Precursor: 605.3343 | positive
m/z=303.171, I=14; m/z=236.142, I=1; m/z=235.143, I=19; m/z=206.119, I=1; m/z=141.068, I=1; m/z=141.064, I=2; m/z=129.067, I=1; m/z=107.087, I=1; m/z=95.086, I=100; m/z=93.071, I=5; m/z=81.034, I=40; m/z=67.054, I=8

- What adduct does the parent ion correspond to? [2M+H]+
- What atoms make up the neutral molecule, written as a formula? C17H22N2O3
- Key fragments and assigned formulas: 303.171 C17H23N2O3+, 235.143 C13H19N2O2+, 95.086 C7H11+, 81.034 C5H5O+, 67.054 C5H7+
- Which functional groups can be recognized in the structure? amide, lactam, furan
- Annotated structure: C1CC1C(NC(=O)C1CC(=O)N(Cc2ccco2)C1)C1CC1
- Instrument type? Bruker timsTOF Pro 2
- Collision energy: 40 eV
- CCS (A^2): 247.5
